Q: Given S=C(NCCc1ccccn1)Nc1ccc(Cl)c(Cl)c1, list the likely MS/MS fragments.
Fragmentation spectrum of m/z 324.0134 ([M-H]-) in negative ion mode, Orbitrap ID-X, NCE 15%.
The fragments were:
- Major: 159.972 / 324.012 / 184.967 / 218.955
- Moderate: 57.975
